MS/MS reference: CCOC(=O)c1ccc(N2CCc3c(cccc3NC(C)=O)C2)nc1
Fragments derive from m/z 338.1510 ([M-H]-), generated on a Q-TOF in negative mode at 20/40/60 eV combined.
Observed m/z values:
strong (>30%): 165.0671 [C8H9N2O2-] 338.1519 [C19H20N3O3-]
medium (5-30%): 92.0385 [C5H4N2-] 93.0461 [C5H5N2-] 136.0274 [C6H4N2O2-] 137.0348 [C6H5N2O2-] 296.1417 [C17H18N3O2-]
weak (<5%): 145.0772 [C9H9N2-]
Collision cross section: 193.5
